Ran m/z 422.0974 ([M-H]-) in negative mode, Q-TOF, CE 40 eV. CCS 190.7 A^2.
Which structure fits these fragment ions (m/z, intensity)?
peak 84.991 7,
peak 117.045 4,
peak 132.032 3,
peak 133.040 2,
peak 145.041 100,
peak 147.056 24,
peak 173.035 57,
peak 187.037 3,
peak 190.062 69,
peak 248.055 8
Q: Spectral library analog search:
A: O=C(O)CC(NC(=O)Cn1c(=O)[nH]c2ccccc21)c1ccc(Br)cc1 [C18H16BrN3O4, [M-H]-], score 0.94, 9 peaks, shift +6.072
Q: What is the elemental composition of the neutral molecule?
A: C19H16F3N3O5
Q: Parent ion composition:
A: C19H15F3N3O5-
Q: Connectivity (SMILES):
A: O=C(O)CC(NC(=O)Cn1c(=O)[nH]c2ccccc21)c1ccc(OC(F)(F)F)cc1
